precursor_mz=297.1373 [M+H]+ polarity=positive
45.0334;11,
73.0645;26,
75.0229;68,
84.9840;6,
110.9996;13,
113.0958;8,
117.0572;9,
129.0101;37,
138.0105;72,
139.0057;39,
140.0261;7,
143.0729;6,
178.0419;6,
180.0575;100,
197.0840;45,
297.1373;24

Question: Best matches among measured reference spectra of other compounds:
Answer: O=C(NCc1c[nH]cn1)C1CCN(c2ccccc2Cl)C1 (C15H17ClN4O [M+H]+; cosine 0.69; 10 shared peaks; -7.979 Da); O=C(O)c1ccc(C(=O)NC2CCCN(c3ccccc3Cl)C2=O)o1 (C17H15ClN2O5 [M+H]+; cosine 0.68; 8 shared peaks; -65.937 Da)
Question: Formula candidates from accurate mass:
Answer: C10H18F2N4O4 (+1.4 ppm), C12H24O6S (+2.2 ppm), C15H21ClN2O2 (+2.9 ppm), C14H21N2O3P (+3.5 ppm); 13 CHNOPSFCl formulas within 5 ppm
Question: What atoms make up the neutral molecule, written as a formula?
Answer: C15H21ClN2O2
Question: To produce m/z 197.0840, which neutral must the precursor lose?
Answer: C5H8O2
Question: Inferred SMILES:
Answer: COCC(C)C(=O)NC1CCN(c2ccc(Cl)cc2)C1
Question: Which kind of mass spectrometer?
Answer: Orbitrap ID-X, MSn scans merged into one pseudo-MS2
Question: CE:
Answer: merged NCE 20/30/40/60
